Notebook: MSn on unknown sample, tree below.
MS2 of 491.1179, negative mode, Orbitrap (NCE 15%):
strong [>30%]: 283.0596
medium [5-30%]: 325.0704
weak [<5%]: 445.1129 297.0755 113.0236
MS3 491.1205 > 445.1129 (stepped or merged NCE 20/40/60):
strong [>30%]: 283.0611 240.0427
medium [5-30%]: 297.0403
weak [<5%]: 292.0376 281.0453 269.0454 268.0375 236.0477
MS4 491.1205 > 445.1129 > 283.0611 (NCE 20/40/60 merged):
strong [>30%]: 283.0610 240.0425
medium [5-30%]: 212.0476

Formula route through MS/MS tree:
C23H23O12- -(CH2O2)-> C22H21O10- -(C6H10O5)-> C16H11O5-
adduct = [M+HCOO]-
formula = C22H22O10
class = Anthracenes
np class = Polyketides; Polycyclic aromatic polyketides; Anthraquinones and anthrones
name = Rheochrysin
smiles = C1(=O)c2c(O)cc(C)cc2C(=O)c2cc(OC)cc(OC3OC(CO)C(O)C(O)C3O)c21
main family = Polygonaceae
